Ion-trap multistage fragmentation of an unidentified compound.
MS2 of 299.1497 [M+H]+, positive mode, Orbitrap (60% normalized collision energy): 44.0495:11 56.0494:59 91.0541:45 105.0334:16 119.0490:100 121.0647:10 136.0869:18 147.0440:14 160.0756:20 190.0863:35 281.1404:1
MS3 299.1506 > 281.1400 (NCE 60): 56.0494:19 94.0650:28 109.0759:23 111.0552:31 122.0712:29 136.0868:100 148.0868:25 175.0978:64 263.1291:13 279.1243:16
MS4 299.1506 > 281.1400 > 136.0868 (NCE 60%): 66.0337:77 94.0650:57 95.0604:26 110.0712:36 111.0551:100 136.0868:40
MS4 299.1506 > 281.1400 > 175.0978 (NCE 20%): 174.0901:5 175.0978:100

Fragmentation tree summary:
C16H19N4O2+ -(H2O)-> C16H17N4O+ -(C9H7NO)-> C7H10N3+
C16H19N4O2+ -(H2O)-> C16H17N4O+ -(C7H6O)-> C9H11N4+
What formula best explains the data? C16H18N4O2. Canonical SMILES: Cc1cnc(NCCN2Cc3ccccc3OCC2=O)nc1. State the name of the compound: 4-{2-[(5-methylpyrimidin-2-yl)amino]ethyl}-2,3,4,5-tetrahydro-1,4-benzoxazepin-3-one.
